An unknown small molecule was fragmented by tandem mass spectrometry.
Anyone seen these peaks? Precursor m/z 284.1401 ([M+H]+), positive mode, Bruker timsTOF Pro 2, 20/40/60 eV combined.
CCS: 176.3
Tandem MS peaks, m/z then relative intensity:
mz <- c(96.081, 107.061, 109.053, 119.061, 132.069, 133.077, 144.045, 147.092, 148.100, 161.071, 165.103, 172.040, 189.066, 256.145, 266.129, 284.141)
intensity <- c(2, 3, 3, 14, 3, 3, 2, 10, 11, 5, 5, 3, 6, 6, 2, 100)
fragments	256.145 C15H18N3O+, 161.071 C9H9N2O+, 148.100 C9H12N2+, 147.092 C9H11N2+, 119.061 C7H7N2+
formula	C16H17N3O2
rdbe	10
name	2-cyclopentyl-N-(4-hydroxyphenyl)pyrimidine-4-carboxamide
smiles	O=C(Nc1ccc(O)cc1)c1ccnc(C2CCCC2)n1
